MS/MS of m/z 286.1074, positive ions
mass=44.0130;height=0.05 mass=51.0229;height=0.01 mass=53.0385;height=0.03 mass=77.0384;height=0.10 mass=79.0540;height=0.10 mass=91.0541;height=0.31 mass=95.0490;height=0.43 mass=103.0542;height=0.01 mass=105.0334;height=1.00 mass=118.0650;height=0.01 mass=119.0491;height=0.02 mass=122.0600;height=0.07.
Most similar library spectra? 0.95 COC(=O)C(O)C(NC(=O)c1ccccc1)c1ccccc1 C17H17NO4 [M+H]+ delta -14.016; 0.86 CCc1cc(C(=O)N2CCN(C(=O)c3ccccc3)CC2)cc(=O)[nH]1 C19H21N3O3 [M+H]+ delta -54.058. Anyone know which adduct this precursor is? [M+H]+. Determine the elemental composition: C16H15NO4. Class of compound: Benzenoids > Benzene and substituted derivatives > Benzoic acids and derivatives. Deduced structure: O=C(NC(c1ccccc1)C(O)C(=O)O)c1ccccc1. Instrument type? Orbitrap ID-X. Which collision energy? 60% (normalized).
